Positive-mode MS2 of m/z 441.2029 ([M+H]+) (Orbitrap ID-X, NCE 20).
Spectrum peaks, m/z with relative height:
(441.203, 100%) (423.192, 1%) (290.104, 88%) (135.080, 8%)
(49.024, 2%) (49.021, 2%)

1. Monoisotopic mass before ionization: 440.1961
2. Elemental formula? C25H24N6O2
3. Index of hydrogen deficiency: 17
4. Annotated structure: N(Cc1cccc(OCC)c1)C(=O)CCc1nnc2c3cc(-c4ccccc4)nn3ccn12
